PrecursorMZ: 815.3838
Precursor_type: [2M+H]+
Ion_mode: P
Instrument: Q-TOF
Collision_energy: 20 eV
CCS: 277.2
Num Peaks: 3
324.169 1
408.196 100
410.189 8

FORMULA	C20H29N3O4S
PRECURSOR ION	C40H59N6O8S2+
